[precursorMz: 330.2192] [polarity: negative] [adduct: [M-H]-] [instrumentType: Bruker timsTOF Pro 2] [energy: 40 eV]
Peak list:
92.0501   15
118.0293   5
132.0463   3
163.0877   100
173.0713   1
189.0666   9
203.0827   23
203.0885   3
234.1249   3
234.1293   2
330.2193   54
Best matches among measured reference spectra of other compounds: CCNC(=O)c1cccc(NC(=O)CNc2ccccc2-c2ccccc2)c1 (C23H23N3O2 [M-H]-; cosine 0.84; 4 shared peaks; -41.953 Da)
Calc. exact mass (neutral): 331.2260
Anyone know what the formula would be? C19H29N3O2
What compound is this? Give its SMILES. C1CC(N(C)CC(=O)Nc2cccc(C(=O)NCC)c2)CCC1C
